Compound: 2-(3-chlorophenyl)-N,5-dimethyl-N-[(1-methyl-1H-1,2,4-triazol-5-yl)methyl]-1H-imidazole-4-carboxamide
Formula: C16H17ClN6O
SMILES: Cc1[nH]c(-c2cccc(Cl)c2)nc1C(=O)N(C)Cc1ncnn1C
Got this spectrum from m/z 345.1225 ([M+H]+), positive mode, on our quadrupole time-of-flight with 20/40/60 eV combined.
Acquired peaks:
84.056 (28, C3H6N3+), 111.000 (3, C6H4Cl+), 123.000 (3), 127.098 (42, C5H11N4+), 137.016 (3), 138.011 (6), 150.011 (7), 156.068 (3, C10H8N2+), 164.027 (20), 178.006 (14), 191.037 (3, C10H8ClN2+), 219.033 (100, C11H8ClN2O+), 345.123 (23, C16H18ClN6O+)
CCS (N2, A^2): 180.0
